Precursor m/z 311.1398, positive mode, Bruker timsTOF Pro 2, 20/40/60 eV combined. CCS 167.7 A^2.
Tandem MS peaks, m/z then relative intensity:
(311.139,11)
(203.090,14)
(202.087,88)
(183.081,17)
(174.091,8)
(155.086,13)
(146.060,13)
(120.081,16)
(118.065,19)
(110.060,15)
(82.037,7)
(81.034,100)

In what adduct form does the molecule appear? [M+H-CH3OH]+. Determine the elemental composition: C19H22N2O4. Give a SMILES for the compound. COCc1ccccc1CNC(=O)C1CC(=O)N(Cc2ccco2)C1. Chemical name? 1-[(furan-2-yl)methyl]-N-{[2-(methoxymethyl)phenyl]methyl}-5-oxopyrrolidine-3-carboxamide.
